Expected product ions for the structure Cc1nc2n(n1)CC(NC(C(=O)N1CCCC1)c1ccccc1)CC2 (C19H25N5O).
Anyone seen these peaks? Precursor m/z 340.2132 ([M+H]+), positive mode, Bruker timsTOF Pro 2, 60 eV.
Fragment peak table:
- tall (> 30 %): 91.055; 136.087; 160.112
- medium (5–30 %): 68.050; 79.054; 104.050; 106.065; 118.065; 131.086
- short (≤ 5 %): 78.034; 95.061; 134.071
